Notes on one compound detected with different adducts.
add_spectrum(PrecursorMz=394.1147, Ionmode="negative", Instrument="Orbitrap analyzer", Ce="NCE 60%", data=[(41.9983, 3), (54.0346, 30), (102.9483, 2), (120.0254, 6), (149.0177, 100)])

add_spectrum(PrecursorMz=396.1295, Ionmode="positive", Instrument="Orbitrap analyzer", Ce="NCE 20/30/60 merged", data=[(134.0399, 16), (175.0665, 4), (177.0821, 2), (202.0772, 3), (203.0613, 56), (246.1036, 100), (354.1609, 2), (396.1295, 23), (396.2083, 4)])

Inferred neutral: 395.1220 from 394.1147 as [M-H]-, 395.1222 from 396.1295 as [M+H]+
FORMULA	C20H18FN5OS
FRAGMENTS	from the [M-H]- precursor, 149.0177 C7H5N2S-; 54.0346 C3H4N-
SMILES	Cn1nc(-c2ccc(F)cc2)cc1C(=O)NCCn1ccc(-c2ccsc2)n1
